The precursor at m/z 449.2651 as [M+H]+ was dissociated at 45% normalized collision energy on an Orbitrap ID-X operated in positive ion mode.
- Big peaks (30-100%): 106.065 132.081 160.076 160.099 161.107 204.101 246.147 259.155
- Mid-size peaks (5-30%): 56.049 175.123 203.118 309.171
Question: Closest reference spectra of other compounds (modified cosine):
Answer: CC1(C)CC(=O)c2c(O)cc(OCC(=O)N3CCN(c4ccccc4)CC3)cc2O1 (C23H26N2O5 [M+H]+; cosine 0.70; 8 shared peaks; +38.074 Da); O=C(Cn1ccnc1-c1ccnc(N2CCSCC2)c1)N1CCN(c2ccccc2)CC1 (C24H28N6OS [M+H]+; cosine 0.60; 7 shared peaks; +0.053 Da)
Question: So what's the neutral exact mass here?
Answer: 448.2587
Question: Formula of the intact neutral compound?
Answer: C25H32N6O2
Question: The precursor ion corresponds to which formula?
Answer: C25H33N6O2+
Question: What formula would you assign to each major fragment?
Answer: 259.155 C14H19N4O+, 204.101 C10H12N4O+, 175.123 C11H15N2+, 161.107 C10H13N2+, 160.099 C10H12N2+, 160.076 C10H10NO+, 132.081 C9H10N+, 106.065 C7H8N+
Question: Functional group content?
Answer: amide; aniline nitrogen; benzene ring; piperazine; pyrazole; pyrimidine
Question: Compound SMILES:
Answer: Cc1cc(C)nc(-n2nc(C(C)(C)C)cc2OCC(=O)N2CCN(c3ccccc3)CC2)n1
